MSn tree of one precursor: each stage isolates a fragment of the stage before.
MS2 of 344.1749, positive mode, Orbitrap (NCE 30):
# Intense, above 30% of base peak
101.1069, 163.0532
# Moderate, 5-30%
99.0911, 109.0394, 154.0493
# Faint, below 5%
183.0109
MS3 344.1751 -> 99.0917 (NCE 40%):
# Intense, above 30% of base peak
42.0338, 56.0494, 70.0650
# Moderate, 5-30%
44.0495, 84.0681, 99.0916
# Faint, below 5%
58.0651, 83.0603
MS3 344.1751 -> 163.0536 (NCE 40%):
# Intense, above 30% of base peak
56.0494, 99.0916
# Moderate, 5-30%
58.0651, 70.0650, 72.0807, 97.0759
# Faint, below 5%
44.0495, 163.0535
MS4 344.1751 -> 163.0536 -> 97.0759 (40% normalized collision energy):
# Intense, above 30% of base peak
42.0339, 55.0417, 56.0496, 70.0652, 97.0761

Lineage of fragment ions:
C14H26N5O3S+ -(C9H15N3O3S)-> C5H11N2+
C14H26N5O3S+ -(C9H15N3O)-> C5H11N2O2S+ -(H2O2S)-> C5H9N2+
1. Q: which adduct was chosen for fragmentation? [M+H]+
2. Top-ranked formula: C14H25N5O3S
3. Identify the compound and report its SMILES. C1C(Cn2cccn2)CC(O)C1NS(=O)(=O)N1CCN(C)CC1
